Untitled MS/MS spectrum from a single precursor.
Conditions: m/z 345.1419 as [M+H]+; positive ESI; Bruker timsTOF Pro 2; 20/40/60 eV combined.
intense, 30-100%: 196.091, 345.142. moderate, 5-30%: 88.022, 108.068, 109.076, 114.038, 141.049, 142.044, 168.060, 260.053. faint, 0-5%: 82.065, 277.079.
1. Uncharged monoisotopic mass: 344.1341
2. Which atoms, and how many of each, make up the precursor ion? C14H25N4O2S2+
3. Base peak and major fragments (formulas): 196.091 C9H14N3S+; 142.044 C5H8N3S+; 114.038 C5H8NS+
4. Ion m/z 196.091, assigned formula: C9H14N3S+
5. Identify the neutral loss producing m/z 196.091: C5H11NO2S
6. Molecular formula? C14H24N4O2S2
7. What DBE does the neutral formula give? 5
8. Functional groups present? aniline nitrogen; sulfonamide; piperidine
9. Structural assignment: CCc1nsc(N2CCCC(S(=O)(=O)NC3CCCC3)C2)n1
